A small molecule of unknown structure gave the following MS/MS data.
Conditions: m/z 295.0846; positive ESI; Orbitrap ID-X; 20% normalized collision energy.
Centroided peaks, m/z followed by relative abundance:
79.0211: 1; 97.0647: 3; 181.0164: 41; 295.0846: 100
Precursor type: [M+H]+. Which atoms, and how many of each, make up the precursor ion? C14H16ClN2O3+. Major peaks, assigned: 181.0164 C8H6ClN2O+. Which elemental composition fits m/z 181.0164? C8H6ClN2O+. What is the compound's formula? C14H15ClN2O3. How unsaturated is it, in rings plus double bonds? 8. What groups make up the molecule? alcohol; benzene ring; pyrimidine; aryl chloride. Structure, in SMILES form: O=c1c2ccc(Cl)cc2ncn1CC1(O)CCCOC1.
